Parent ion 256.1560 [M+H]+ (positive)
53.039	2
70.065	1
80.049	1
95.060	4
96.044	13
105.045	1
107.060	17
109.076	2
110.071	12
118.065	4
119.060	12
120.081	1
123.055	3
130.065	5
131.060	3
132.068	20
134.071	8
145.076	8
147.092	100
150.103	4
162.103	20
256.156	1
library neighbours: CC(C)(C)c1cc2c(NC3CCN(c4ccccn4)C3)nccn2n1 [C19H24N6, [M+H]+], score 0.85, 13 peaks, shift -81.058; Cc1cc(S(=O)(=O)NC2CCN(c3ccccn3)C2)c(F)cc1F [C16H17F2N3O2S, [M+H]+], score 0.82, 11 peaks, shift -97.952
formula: C14H17N5
fragments: 162.103 C9H12N3+; 147.092 C9H11N2+; 145.076 C9H9N2+; 134.071 C7H8N3+; 132.068 C8H8N2+; 119.060 C7H7N2+; 110.071 C5H8N3+; 107.060 C6H7N2+
rdbe: 9
smiles: Cc1cc(NC2CCN(c3ccccn3)C2)ncn1
name: 6-methyl-N-[1-(pyridin-2-yl)pyrrolidin-3-yl]pyrimidin-4-amine
instrument: Orbitrap ID-X
collision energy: 45% (normalized)
